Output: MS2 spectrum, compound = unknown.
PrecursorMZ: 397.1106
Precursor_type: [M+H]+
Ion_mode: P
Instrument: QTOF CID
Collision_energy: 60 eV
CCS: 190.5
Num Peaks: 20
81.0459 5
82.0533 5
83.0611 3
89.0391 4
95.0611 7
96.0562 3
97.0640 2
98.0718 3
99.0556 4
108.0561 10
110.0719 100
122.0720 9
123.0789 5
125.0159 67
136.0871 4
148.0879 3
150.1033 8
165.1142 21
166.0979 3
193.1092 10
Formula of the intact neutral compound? C17H21ClN4O3S
What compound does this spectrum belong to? N-[(4-chlorophenyl)methyl]-N-[1-(1-methyl-1H-pyrazol-5-yl)-2-oxopiperidin-3-yl]methanesulfonamide
SMILES: c1(Cl)ccc(CN(C2CCCN(c3ccnn3C)C2=O)S(C)(=O)=O)cc1
